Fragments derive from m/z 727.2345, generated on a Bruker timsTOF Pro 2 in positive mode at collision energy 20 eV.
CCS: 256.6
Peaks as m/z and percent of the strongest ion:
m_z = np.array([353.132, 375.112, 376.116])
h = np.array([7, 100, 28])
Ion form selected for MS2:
[2M+Na]+
Q: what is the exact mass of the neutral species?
352.1223
What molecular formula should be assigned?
C20H17FN2O3
Key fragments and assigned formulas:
375.112 C20H17FN2NaO3+
Determine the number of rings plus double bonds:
13
